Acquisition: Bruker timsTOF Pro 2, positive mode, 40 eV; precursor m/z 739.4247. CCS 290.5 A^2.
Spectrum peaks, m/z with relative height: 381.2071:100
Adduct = [2M+Na]+
Neutral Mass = 358.2169
Formula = C20H27FN4O
